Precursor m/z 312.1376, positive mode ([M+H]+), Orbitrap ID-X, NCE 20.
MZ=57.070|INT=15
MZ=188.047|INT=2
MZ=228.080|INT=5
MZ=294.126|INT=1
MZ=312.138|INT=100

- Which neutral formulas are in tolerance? C14H21N3O3S (-0.1 ppm), C13H23ClFNO4 (+1.2 ppm), C9H22ClN7OS (+2.6 ppm); 16 CHNOPSFCl formulas within 5 ppm
- Elemental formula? C14H21N3O3S
- Substructure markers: 57.070 = butyl cation
- Top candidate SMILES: CC(C)(C)C(=O)Nc1nc2c(s1)CN(C(=O)OCC)CC2
